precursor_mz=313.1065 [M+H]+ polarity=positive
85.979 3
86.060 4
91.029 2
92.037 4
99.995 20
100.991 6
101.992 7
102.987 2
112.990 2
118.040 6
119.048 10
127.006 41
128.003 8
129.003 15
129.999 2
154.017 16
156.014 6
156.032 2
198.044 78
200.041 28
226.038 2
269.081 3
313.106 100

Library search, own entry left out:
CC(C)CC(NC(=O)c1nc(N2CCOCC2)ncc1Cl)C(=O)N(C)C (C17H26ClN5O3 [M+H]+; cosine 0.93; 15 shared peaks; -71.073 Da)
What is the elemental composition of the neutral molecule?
C13H17ClN4O3
Major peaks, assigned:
198.044 C8H9ClN3O+, 154.017 C6H5ClN3+, 118.040 C6H4N3+
Predicted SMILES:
O=C(c1nc(N2CCOCC2)ncc1Cl)N1CCOCC1
Instrument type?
Bruker timsTOF Pro 2
Which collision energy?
20/40/60 eV combined
CCS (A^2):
169.7
